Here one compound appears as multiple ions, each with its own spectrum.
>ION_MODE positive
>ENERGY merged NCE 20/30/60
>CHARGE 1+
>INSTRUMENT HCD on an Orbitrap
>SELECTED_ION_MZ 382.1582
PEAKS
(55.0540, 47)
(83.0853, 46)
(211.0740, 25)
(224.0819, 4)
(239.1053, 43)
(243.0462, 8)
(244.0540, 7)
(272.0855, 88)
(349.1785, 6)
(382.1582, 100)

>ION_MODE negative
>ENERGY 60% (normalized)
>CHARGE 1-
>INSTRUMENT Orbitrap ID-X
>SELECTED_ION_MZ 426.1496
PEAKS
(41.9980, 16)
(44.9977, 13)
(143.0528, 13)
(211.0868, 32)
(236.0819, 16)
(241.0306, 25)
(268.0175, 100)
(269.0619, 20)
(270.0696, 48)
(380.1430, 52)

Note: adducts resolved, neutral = 381.1509 from 382.1582 as [M+H]+; 381.1514 from 426.1496 as [M+HCOO]-.
1. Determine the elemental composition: C21H23N3O2S
2. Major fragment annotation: from the [M+H]+ precursor, 349.1785 C21H23N3O2+, 272.0855 C14H14N3OS+, 244.0540 C12H10N3OS+, 83.0853 C6H11+, 55.0540 C4H7+
3. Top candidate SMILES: CCN1C(=O)c2cccnc2Sc2cc(NC(=O)C3CCCCC3)ccc21
4. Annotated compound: N-(6-ETHYL-5-OXO-5,6-DIHYDROPYRIDO[2,3-B][1,5]BENZOTHIAZEPIN-9-YL)CYCLOHEXANECARBOXAMIDE
